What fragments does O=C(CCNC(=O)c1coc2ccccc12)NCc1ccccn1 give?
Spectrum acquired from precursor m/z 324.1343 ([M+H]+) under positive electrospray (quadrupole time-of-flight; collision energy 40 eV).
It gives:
n  m/z  I
1  92.050  223
2  109.077  176
3  145.029  999
4  145.077  28
5  163.087  29
Ion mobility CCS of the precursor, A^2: 173.2
